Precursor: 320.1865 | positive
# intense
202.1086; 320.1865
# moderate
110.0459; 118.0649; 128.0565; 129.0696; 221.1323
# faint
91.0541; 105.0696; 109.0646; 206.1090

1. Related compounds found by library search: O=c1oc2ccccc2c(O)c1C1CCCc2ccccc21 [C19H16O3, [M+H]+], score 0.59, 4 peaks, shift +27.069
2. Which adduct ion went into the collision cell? [M+H]+
3. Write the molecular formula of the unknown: C19H21N5
4. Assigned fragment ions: 202.1086 C10H12N5+, 118.0649 C8H8N+, 110.0459 C3H4N5+
5. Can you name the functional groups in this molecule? benzene ring
6. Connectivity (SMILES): Cc1ccc(C2CC(c3cccc(C)c3)n3nc(N)nc3N2)cc1
7. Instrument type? Orbitrap ID-X, MSn scans merged into one pseudo-MS2
8. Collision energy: stepped or merged NCE 15/20/40/60
